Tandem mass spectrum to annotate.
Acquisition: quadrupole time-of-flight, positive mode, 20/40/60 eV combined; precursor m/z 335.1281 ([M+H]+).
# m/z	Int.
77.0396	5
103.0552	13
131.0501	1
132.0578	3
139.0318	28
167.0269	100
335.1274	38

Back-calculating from [M+H]+, 335.1281 - 1.0073 yields a neutral mass of 334.1208 Da.
75 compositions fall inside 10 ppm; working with C16H19ClN4O2 (+3.5 ppm; RDBE 9).
Reading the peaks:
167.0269 C9H8ClO+, loss of C7H12N4O
139.0318 C8H8Cl+, loss of C8H12N4O2
103.0552 C8H7+, loss of C8H13ClN4O2
77.0396 C6H5+, loss of C10H15ClN4O2; phenyl
Record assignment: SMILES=OC1(Cn2ccnn2)CCN(Cc2cc(Cl)cc3c2OCC3)C1; formula=C16H19ClN4O2
